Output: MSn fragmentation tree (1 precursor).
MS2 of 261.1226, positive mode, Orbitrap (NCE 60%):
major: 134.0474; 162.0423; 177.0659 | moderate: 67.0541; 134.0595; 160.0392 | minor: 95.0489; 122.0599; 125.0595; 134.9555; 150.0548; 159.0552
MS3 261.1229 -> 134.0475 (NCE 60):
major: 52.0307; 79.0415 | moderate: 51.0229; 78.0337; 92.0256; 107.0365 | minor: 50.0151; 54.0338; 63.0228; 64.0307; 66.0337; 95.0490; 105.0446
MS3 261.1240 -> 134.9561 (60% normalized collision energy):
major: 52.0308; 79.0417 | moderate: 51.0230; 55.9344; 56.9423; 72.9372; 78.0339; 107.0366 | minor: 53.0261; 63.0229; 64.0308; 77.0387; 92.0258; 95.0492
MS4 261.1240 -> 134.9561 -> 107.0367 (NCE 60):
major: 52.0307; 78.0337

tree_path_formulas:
C14H17N2O3+ -(C7H11O2)-> C7H6N2O+
Adduct: [M+H]+
Formula: C14H16N2O3
Smiles: c12cc(OC)ccc1c(=O)n(CC1(O)CCC1)cn2
